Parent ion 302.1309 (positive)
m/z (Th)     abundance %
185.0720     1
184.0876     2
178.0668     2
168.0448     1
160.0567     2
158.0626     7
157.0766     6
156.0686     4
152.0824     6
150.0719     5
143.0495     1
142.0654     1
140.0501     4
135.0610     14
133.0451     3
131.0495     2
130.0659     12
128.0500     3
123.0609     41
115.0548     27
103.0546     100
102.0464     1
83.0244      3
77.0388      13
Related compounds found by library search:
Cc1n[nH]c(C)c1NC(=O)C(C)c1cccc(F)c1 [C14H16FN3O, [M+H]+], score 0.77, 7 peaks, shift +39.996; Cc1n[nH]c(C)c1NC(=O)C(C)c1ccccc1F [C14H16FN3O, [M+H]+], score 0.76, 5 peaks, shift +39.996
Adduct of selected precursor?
[M+H]+
Formula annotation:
C16H16FN3O2
Which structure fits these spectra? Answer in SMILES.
CCCc1nc(-c2noc(C(F)Cc3ccccc3)n2)co1
Compound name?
5-(1-fluoro-2-phenylethyl)-3-(2-propyl-1,3-oxazol-4-yl)-1,2,4-oxadiazole
MS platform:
Bruker timsTOF Pro 2
Energy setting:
40 eV
Collision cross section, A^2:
171.9
